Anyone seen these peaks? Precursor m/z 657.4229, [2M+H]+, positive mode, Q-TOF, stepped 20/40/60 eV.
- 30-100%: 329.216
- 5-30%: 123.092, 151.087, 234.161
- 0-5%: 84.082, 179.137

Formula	C16H26F2N4O
Smiles	N1(C(=O)C(C)c2c(C)n[nH]c2C)CCC(N(C)CC(F)F)CC1
